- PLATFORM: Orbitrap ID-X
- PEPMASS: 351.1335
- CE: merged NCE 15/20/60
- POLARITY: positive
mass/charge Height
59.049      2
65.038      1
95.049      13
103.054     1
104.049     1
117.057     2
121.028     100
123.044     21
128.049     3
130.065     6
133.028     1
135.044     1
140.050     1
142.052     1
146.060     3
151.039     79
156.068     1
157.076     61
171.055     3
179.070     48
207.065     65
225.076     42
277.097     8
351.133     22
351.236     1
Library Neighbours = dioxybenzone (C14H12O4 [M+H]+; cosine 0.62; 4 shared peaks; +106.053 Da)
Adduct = [M+H]+
Candidate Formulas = C20H18N2O4 (-1.2 ppm), C11H20FN6O4P (-1.6 ppm), C14H27N2O2PS2 (+3.0 ppm), C10H20Cl2N10 (+3.6 ppm); 40 CHNOPSFCl formulas within 5 ppm
Formula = C20H18N2O4
Fragments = 207.065 C11H11O4+; 179.070 C10H11O3+; 157.076 C10H9N2+; 151.039 C8H7O3+; 121.028 C7H5O2+
Smiles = CCOC(=O)COc1ccccc1C(=O)c1cnn(-c2ccccc2)c1
